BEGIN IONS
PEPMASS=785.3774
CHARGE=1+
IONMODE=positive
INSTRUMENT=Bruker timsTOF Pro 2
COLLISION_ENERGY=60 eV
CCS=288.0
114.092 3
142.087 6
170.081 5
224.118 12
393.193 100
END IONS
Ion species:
[2M+H]+
Formula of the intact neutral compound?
C22H24N4O3
Write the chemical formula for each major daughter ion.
393.193 C22H25N4O3+; 224.118 C14H14N3+; 142.087 C7H12NO2+
Elucidated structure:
Cn1c(-c2ccc(NC(=O)CN3CCCCC(O)C3=O)cc2)nc2ccccc21
